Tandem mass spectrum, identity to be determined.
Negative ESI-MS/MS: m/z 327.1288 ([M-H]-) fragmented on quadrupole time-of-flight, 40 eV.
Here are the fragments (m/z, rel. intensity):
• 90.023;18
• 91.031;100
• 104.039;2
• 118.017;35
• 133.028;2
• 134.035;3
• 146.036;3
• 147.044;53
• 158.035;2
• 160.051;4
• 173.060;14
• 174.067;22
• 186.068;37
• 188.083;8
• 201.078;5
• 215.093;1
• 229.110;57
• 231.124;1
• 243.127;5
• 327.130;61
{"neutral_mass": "328.1358", "fragments": "229.110 C12H13N4O-, 186.068 C10H8N3O-, 174.067 C9H8N3O-, 173.060 C9H7N3O-, 147.044 C7H5N3O-, 118.017 C6H2N2O-, 91.031 C5H3N2-, 90.023 C5H2N2-", "formula": "C17H20N4OS", "rdbe": "10", "smiles": "N#Cc1c[nH]c(C(=O)NCC2CCN(Cc3cccs3)CC2)c1"}
